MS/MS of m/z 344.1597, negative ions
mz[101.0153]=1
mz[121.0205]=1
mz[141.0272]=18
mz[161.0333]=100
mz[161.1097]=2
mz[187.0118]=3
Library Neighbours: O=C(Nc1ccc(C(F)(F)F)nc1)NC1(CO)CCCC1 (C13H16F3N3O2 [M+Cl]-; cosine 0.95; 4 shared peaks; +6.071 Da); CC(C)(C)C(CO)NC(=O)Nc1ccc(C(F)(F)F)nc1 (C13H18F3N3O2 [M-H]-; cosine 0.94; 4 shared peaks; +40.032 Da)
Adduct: [M-H]-
Neutral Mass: 345.1664
Formula: C16H22F3N3O2
Precursor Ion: C16H21F3N3O2-
Smiles: CC(C)CC1(CO)CCCN1C(=O)Nc1ccc(C(F)(F)F)nc1
Instrument: Bruker timsTOF Pro 2
Collision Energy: 40 eV
Ccs: 178.6
